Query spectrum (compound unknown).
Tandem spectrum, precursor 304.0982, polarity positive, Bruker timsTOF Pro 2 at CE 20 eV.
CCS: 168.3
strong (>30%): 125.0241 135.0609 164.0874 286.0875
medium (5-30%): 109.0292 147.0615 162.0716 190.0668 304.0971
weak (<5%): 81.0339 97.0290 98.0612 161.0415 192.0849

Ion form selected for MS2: [M+H]+
What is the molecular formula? C16H14FNO4
What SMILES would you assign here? c1cc(C(=O)O)oc1CNC(=O)C1CCc2cc(F)ccc21
